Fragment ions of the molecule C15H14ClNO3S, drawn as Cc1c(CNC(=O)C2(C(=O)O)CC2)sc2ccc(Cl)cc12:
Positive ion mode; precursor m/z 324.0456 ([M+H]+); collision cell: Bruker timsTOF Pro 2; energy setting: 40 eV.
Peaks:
pico 113.025 intens. 29
pico 115.053 intens. 9
pico 142.056 intens. 3
pico 160.033 intens. 11
pico 160.037 intens. 20
pico 195.003 intens. 100
CCS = 175.1
